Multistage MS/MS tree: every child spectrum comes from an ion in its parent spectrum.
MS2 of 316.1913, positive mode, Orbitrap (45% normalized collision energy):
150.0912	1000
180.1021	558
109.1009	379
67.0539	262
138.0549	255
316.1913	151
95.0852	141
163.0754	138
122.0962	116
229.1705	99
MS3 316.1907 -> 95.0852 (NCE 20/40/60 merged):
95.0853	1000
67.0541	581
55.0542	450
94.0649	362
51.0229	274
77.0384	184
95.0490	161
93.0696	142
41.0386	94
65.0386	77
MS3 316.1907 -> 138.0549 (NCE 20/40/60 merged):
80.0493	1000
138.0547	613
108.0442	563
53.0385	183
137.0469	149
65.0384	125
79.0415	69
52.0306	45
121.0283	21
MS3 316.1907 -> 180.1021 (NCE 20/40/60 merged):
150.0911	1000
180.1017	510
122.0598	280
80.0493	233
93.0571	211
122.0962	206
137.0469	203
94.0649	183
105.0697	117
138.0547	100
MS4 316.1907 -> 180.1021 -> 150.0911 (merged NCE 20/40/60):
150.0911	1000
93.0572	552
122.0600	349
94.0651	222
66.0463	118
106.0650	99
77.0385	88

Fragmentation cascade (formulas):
C19H26NO3+ -(C12H15NO3)-> C7H11+
C19H26NO3+ -(C12H18O)-> C7H8NO2+
C19H26NO3+ -(C9H12O)-> C10H14NO2+ -(CH2O)-> C9H12NO+
- Ion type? [M+H]+
- Assigned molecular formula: C19H25NO3
- In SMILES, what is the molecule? CCCc1cc2c(cc1NC(=O)CC1CC3CCC1C3)OCO2
